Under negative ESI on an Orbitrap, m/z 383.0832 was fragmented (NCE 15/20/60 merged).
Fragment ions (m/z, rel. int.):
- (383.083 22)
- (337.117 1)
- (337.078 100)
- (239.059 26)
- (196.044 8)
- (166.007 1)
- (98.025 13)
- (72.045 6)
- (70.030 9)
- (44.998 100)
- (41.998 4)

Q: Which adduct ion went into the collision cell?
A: [M+HCOO]-
Q: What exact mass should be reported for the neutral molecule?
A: 338.0856
Q: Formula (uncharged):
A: C16H19ClN2O2S
Q: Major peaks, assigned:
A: 337.078 C16H18ClN2O2S-; 239.059 C11H12ClN2O2-; 98.025 C4H4NO2-
Q: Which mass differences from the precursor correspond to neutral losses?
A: CH2O2 (formic acid from the adduct) to 337.078
Q: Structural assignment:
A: CC(O)(CNC(=O)NCc1ccc(Cl)cc1)Cc1ccsc1
